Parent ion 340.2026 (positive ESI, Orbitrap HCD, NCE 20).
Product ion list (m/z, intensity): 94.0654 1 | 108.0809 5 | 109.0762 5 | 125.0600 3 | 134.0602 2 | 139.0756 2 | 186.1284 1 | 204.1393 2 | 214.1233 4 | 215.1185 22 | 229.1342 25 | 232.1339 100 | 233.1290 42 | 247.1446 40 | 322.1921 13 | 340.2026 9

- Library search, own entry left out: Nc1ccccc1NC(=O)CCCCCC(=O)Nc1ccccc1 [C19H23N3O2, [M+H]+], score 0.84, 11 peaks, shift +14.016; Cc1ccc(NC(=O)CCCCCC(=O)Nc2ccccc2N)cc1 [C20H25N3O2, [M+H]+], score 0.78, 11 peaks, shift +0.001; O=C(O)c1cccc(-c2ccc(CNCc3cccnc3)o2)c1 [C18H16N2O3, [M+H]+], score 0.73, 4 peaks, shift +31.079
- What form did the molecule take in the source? [M+H]+
- Candidate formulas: C14H31Cl2N5 (-1.0 ppm), C12H27ClFN7O (+1.1 ppm), C20H25N3O2 (+1.9 ppm), C19H30ClNO2 (-3.5 ppm), C14H27F2N3O4 (-4.8 ppm); 15 CHNOPSFCl formulas within 5 ppm
- Molecular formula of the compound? C20H25N3O2
- What's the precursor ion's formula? C20H26N3O2+
- For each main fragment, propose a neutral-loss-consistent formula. 247.1446 C14H19N2O2+; 232.1339 C14H18NO2+; 229.1342 C14H17N2O+
